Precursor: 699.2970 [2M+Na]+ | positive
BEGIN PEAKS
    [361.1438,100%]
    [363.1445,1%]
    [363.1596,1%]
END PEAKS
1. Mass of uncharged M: 338.1543
2. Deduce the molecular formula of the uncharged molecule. C19H19FN4O
3. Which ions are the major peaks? 361.1438 C19H19FN4NaO+
4. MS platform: Bruker timsTOF Pro 2
5. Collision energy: 40 eV
6. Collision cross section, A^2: 261.3
